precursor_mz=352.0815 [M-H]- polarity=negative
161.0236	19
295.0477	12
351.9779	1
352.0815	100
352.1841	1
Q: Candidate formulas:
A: C18H10F3N5 (-0.2 ppm), C10H21ClFNO9 (-0.3 ppm), C10H20ClF3N3O3P (+1.4 ppm), C19H15NO6 (-3.3 ppm), C15H11F4N5O (-3.4 ppm); 50 CHNOPSFCl formulas within 5 ppm
Q: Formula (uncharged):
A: C19H15NO6
Q: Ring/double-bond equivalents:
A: 13
Q: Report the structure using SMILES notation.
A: CC(=O)CC(c1ccc([N+](=O)[O-])cc1)c1c(O)c2ccccc2oc1=O
Q: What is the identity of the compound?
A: Acenocoumarol
Q: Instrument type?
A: Orbitrap ID-X
Q: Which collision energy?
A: NCE 20%
